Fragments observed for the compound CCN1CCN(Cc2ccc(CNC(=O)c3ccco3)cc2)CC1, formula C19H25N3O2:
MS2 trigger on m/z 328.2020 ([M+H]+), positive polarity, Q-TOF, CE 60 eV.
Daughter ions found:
{91.055, 11.4} "C7H7+" | {95.013, 100.0} "C5H3O2+" | {115.055, 2.3} "C9H7+" | {118.066, 3.8} "C8H8N+" | {127.054, 2.2} "C10H7+" | {128.063, 9.1} "C10H8+" | {157.065, 2.2}
